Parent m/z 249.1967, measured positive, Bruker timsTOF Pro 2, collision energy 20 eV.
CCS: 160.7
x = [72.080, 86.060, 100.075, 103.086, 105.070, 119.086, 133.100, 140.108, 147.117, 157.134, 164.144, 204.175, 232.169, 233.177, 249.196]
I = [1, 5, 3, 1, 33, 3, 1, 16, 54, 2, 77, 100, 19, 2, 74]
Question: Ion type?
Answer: [M+H]+
Question: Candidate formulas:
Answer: C15H24N2O (+2.3 ppm), C12H25FN2O2 (-2.3 ppm), C13H29O2P (-4.4 ppm), C14H29ClO (-5.1 ppm), C8H21FN8 (+8.5 ppm)
Question: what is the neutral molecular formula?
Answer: C15H24N2O
Question: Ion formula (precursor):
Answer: C15H25N2O+
Question: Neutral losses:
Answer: H3N (ammonia) to 232.169, CH3NO (formamide (or NH3 + CO)) to 204.175
Question: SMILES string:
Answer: C(C)(C)(CNC(=O)C(C)(C)N)c1ccccc1C
